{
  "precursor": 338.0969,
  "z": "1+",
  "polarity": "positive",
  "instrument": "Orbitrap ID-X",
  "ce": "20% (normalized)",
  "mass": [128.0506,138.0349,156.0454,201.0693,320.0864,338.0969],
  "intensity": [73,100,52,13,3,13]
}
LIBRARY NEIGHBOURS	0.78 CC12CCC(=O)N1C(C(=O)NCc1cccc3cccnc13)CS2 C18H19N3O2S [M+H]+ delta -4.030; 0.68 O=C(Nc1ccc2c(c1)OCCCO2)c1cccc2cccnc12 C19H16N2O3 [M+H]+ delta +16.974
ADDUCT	[M+H]+
NEUTRAL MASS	337.0896
FORMULA	C15H16FN3O3S
SMILES	O=S(=O)(c1cccc(NC(=O)Cc2ccc(F)cn2)c1)N(C)C
